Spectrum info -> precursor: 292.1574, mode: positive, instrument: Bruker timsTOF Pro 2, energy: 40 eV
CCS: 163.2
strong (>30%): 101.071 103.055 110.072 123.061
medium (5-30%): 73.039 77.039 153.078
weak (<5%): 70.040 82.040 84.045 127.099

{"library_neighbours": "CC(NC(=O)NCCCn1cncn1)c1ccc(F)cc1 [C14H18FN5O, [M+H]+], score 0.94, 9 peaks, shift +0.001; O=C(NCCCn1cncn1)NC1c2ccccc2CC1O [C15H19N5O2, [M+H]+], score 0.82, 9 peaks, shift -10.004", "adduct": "[M+H]+", "neutral_mass": "291.1495", "candidate_formulas": "C13H25NO4S (-1.1 ppm), C14H18FN5O (+2.0 ppm), C14H26FNS2 (+3.6 ppm), C14H21N5S (-5.6 ppm), C9H18F5N5 (+6.5 ppm); 16 CHNOPSFCl formulas within 10 ppm", "formula": "C14H18FN5O", "fragments": "153.078 C6H9N4O+; 123.061 C8H8F+; 110.072 C5H8N3+; 103.055 C8H7+; 101.071 C4H9N2O+", "groups": "urea; benzene ring; aryl fluoride", "smiles": "CC(NC(=O)NCCCn1cncn1)c1ccccc1F"}
